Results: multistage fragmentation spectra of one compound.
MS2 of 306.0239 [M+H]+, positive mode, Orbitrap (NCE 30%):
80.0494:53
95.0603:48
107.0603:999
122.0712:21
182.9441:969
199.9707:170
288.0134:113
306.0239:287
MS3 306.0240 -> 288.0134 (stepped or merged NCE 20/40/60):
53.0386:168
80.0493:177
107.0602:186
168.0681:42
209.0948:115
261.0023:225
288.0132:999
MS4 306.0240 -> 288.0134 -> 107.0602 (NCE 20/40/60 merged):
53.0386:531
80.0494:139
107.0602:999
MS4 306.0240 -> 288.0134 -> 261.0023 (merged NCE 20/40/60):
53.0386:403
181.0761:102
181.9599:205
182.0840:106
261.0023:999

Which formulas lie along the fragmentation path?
C13H13BrN3O+ -(H2O)-> C13H11BrN3+ -(C7H4BrN)-> C6H7N2+
C13H13BrN3O+ -(H2O)-> C13H11BrN3+ -(CHN)-> C12H10BrN2+
{"formula": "C13H12BrN3O", "smiles": "O=C(c1ccc(Br)cc1)N1CCc2nc[nH]c2C1"}
